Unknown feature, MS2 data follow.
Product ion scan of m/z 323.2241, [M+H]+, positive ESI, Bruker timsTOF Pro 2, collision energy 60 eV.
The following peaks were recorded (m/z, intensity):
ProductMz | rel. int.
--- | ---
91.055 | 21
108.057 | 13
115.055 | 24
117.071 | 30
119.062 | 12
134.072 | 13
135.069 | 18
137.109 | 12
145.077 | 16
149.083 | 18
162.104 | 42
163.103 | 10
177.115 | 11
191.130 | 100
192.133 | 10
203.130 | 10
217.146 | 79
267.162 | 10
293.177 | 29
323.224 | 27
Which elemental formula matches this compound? C20H26N4
Write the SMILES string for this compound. c1ccc(C2CCN(c3nccc(N4CCCCC4)n3)CC2)cc1
